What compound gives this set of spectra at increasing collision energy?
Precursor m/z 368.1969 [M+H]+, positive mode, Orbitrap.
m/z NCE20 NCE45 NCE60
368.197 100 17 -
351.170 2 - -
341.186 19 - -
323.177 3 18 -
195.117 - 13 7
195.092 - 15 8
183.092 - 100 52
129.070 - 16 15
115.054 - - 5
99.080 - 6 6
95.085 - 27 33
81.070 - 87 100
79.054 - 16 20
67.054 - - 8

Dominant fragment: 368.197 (C21H26N3O3+) at low energy, 81.070 (C6H9+) at high energy.
FRAGMENTS	323.177 C20H23N2O2+; 195.092 C13H11N2+; 183.092 C12H11N2+; 129.070 C10H9+; 95.085 C7H11+; 81.070 C6H9+; 79.054 C6H7+
FORMULA	C21H25N3O3
CLASS	Organoheterocyclic compounds > Diazines > Pyrazines
SMILES	Cc1nc(C)c(-c2ccc(C3CCC(CC(=O)O)CC3)cc2)nc1C(N)=O
